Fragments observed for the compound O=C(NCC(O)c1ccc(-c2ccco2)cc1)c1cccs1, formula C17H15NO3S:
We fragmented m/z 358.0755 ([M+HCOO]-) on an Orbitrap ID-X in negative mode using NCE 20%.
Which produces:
strong (>30%): 312.069 [C17H14NO3S-]
medium (5-30%): 44.998 228.066 [C13H10NO3-]
weak (<5%): 41.998 [CNO-] 200.070
